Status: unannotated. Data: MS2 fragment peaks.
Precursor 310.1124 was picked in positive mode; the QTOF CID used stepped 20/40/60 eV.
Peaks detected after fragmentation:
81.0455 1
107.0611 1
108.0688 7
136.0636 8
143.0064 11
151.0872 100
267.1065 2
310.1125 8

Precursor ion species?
[M+H]+
Chemical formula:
C15H17ClFN3O
Structure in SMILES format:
CC(C)c1cc(C(=O)NCc2c(F)cccc2Cl)nn1C
Putative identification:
N-[(2-chloro-6-fluorophenyl)methyl]-1-methyl-5-(propan-2-yl)-1H-pyrazole-3-carboxamide
